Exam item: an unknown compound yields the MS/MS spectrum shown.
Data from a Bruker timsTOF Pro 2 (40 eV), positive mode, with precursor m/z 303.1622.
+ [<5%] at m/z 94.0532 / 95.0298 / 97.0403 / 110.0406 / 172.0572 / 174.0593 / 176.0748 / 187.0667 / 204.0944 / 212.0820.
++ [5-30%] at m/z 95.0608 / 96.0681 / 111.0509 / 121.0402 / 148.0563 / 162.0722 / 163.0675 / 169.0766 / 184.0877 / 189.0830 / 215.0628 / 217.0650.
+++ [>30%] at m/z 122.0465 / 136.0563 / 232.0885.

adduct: [M+H]+
formula: C16H19FN4O
smiles: C=C(C)CNC(=O)Nc1c(C)nn(-c2ccccc2F)c1C
